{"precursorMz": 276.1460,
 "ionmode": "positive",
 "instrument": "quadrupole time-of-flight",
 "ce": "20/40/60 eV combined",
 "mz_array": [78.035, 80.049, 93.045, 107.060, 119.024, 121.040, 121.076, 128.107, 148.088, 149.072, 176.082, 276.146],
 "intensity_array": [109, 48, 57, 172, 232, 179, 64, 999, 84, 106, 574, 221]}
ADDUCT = [M+H]+
FORMULA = C13H17N5O2
SMILES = CCC1(C)CN(C(=O)c2ccc3nnnn3c2)CCO1
